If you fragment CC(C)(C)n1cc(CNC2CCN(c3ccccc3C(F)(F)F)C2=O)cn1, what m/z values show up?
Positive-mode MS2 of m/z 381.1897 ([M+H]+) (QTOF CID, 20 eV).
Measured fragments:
<peaks>
81.0449/287 C4H5N2+
125.1082/96 C7H13N2+
137.1080/1000
245.0907/167 C11H12F3N2O+
257.0900/105 C12H12F3N2O+
325.1281/40 C15H16F3N4O+
</peaks>
Collision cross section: 181.9
